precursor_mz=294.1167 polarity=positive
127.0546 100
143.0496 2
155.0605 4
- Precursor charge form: [M+H]+
- What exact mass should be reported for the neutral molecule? 293.1086
- Molecular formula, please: C15H19NO3S
- List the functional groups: alcohol, sulfonamide, benzene ring
- Which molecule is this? N-(4-hydroxy-3-methylbutan-2-yl)naphthalene-1-sulfonamide
- SMILES: CC(CO)C(C)NS(=O)(=O)c1cccc2ccccc12
- Which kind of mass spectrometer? Bruker timsTOF Pro 2
- Which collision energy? 40 eV
- Collision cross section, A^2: 161.5
